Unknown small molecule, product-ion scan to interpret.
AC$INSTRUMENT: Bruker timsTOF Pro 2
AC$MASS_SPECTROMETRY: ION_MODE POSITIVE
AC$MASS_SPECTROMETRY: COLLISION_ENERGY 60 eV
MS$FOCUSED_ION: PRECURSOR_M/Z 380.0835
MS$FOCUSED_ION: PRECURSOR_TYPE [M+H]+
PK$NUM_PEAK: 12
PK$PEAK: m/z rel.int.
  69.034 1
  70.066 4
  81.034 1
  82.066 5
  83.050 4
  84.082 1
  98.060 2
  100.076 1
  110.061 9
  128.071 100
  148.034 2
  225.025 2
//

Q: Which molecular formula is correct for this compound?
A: C17H18ClN3O3S
Q: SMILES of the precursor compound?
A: Cc1sc(NC(=O)CN2CCC(C(=O)O)C2)nc1-c1ccc(Cl)cc1
